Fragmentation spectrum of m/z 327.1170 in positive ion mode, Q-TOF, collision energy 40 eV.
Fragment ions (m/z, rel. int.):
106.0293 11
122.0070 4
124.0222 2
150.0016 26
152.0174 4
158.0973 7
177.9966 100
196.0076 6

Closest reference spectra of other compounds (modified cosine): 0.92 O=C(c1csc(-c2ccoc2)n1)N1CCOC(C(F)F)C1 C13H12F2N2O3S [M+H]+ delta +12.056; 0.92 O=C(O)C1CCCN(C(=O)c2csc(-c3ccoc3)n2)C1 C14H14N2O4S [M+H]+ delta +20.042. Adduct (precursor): [M+H]+. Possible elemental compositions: C14H21ClF2O4 (+0.2 ppm), C12H17F3N2O5 (+2.4 ppm), C18H18N2O2S (+2.5 ppm), C23H15FO (-3.0 ppm); 66 CHNOPSFCl formulas within 10 ppm. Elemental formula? C18H18N2O2S. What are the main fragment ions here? 177.9966 C8H4NO2S+, 158.0973 C11H12N+, 150.0016 C7H4NOS+. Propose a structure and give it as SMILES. CCc1cccc(CC)c1NC(=O)c1csc(-c2ccoc2)n1.
